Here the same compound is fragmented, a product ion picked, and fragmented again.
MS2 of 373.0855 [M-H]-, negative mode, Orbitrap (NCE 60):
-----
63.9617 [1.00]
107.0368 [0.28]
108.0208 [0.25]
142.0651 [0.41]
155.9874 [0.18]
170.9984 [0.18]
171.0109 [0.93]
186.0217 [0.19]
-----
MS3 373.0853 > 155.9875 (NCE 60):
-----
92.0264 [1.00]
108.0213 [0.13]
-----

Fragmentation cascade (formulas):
C18H17N2O5S- -(C12H13N2O2)-> C6H4O3S-
1. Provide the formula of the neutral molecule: C18H18N2O5S
2. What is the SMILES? COc1ccc(S(=O)(=O)NC(Cc2c[nH]c3ccccc23)C(=O)O)cc1
